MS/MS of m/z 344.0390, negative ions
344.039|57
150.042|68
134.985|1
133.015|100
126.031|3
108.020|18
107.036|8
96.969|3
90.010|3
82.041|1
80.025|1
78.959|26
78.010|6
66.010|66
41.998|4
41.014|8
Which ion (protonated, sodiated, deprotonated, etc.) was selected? [M-H]-
Candidate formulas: C15H14F3NOS2 (-1.8 ppm), C9H17Cl2F4N3S (+1.9 ppm), C10H12N5O7P (-3.4 ppm); 53 CHNOPSFCl formulas within 5 ppm
Assigned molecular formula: C10H12N5O7P
For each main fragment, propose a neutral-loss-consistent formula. 150.042 C5H4N5O-, 133.015 C5HN4O-, 108.020 C4H2N3O-, 107.036 C4H3N4-, 78.959 O3P-, 78.010 C3N3-, 66.010 C2N3-, 41.014 CHN2-
Structure, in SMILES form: NC1=NC(=O)C2N=CN(C3OC4COP(=O)(O)OC4C3O)C2=N1
Which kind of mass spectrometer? Orbitrap ID-X, MSn scans merged into one pseudo-MS2
CE: NCE 20/40/45/60 merged
